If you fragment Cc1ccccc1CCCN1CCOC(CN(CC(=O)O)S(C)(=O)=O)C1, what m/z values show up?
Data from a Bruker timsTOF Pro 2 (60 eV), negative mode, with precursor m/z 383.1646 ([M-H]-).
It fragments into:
63.9630,34 O2S-
78.9867,100 CH3O2S-
93.9974,5 CH4NO2S-
108.0130,4 C2H6NO2S-
172.1136,3 C12H14N-
305.1879,15 C17H25N2O3-
Ion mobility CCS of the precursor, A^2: 191.6
